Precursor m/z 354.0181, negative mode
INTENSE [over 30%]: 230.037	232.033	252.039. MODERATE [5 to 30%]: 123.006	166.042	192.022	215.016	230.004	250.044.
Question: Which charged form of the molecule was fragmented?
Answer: [M-H]-
Question: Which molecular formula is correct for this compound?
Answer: C13H13ClF3NO3S
Question: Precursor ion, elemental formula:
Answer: C13H12ClF3NO3S-
Question: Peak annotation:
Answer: 252.039 C13H9ClF2N-, 230.004 C9H9ClNO2S-, 192.022 C10H7ClNO-, 166.042 C9H9ClN-, 123.006 C4H2F3O-
Question: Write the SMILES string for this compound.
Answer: C(F)(F)(F)CCC(=O)N(C)C1CS(=O)(=O)c2ccc(Cl)cc21
Question: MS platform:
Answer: Orbitrap ID-X
Question: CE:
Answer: NCE 30%
